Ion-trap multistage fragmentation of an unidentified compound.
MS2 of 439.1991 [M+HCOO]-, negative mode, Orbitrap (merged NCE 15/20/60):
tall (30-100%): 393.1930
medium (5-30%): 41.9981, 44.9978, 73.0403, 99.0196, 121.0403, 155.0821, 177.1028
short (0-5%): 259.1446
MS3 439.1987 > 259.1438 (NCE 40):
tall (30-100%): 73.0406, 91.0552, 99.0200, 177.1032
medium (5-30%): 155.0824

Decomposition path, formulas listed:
C23H27N4O5- -(C8H8N2O3)-> C15H19N2O2-
{"formula": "C22H26N4O3", "smiles": "O=C(CNC(=O)C1CCCN(C(=O)c2ccncc2)C1)NCCc1ccccc1"}
